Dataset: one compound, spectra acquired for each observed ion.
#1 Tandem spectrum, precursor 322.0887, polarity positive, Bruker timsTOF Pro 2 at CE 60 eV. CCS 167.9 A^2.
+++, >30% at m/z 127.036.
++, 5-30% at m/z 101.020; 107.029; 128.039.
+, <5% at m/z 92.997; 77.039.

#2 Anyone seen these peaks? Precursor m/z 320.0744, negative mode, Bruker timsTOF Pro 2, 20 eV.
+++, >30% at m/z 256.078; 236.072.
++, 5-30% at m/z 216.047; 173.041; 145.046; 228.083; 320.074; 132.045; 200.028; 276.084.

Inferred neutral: 321.0814 from 322.0887 as [M+H]+, 321.0817 from 320.0744 as [M-H]-
FORMULA	C16H13F2NO4
FRAGMENTS	from the [M-H]- precursor, 256.078 C15H11FNO2-; 236.072 C15H10NO2-; 216.047 C12H7FNO2-; 173.041 C11H6FO-; 145.046 C10H6F-
NAME	5-{cyclopropyl[(2,6-difluorophenyl)methyl]carbamoyl}furan-3-carboxylic acid
SMILES	c1(F)cccc(F)c1CN(C(=O)c1cc(C(=O)O)co1)C1CC1
